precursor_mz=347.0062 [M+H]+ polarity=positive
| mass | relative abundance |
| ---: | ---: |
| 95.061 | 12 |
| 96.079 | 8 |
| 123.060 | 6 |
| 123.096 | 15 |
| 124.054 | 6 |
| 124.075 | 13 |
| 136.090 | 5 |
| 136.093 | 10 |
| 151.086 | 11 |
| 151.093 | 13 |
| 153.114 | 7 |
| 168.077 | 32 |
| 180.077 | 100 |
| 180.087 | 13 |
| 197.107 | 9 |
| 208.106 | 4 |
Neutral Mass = 345.9987
Formula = C12H15BrN2O3S
Fragments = 95.061 C5H7N2+
Smiles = CS(=O)(=O)c1ccc(Br)c(C(=O)N2CCC(N)C2)c1
Instrument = Bruker timsTOF Pro 2
Collision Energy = 40 eV
Ccs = 185.6
